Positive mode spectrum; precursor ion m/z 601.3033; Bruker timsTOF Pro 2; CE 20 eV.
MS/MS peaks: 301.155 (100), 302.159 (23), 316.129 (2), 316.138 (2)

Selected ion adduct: [2M+H]+
Exact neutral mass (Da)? 300.1474
Neutral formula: C17H20N2O3
Major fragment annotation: 301.155 C17H21N2O3+
RDB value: 9
